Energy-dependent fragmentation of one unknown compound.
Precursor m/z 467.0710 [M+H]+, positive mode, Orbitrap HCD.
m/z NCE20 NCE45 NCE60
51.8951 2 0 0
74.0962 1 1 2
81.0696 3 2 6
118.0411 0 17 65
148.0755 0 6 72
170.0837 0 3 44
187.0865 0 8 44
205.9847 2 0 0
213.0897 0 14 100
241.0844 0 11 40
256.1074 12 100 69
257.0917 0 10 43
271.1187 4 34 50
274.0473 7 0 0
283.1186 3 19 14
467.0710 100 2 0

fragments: 283.1186 C15H15N4O2+, 271.1187 C14H15N4O2+
formula: C22H19BrN4O3
smiles: COc1cccc(-n2nc3c(=O)n(CC(=O)c4ccc(Br)cc4)nc(C)c3c2C)c1
